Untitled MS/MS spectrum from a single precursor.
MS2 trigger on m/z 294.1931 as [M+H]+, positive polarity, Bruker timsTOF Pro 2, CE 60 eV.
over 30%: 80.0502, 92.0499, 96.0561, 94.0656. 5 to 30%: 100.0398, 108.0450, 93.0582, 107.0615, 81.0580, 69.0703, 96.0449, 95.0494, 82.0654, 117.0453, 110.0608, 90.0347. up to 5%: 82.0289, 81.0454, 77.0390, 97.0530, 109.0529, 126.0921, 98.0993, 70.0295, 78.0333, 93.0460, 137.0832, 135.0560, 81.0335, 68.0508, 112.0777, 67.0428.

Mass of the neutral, [M+H]+ basis: 294.1931 - 1.0073 = 293.1858 Da
The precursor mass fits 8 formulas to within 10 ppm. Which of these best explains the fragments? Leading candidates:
C11H24FN5O3 -1.7 ppm, 18%
C14H23N5O2 +2.2 ppm, 99%
C12H28N3O3P -3.4 ppm, 18%
C9H24ClN9 +5.1 ppm, 9%
C11H27N5O2S -9.3 ppm, 13%
With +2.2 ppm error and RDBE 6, C14H23N5O2 fits the fragments better than the alternatives.
Breaking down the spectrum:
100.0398 C4H6NO2+, loss of C10H18N4
96.0561 C4H6N3+, loss of C10H18N2O2
94.0656 C6H8N+, loss of C8H16N4O2
92.0499 C6H6N+, loss of C8H18N4O2
80.0502 C5H6N+, loss of C9H18N4O2
Matched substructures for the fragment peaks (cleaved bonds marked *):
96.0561 *CC(*)c1c[nH]nn1
80.0502 *N(*)C1CCCC1
It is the C14H23N5O2 compound drawn as COC1CN(C(=O)N(C)C2CCCC2)CC1c1c[nH]nn1.
